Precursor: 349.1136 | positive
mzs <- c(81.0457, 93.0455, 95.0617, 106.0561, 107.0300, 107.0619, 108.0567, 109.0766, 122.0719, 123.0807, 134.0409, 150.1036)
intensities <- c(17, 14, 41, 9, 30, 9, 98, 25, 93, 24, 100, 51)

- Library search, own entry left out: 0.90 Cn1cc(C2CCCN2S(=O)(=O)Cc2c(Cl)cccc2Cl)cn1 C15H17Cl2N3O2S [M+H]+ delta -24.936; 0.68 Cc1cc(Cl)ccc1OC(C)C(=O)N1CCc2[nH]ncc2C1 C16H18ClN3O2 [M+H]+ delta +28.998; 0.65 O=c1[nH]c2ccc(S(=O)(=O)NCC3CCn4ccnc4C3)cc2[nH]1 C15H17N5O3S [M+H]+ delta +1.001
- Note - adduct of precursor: [M+H]+
- Formula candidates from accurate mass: C13H18F2N4O3S (-1.3 ppm), C16H17FN4O2S (+2.0 ppm), C12H22F2O7S (+2.6 ppm), C19H16N4OS (+5.3 ppm), C13H13FN8O3 (-9.0 ppm); 101 CHNOPSFCl formulas within 10 ppm
- Formula: C16H17FN4O2S
- Exercise: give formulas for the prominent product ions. 134.0409 C8H5FN+, 107.0300 C7H4F+
- Which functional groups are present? nitrile; sulfonamide; benzene ring; pyrrolidine; pyrazole; aryl fluoride
- Assigned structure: Cn1cc(C2CCCN2S(=O)(=O)Cc2cc(C#N)ccc2F)cn1
- MS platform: Bruker timsTOF Pro 2
- CE: 60 eV
- CCS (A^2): 170.1
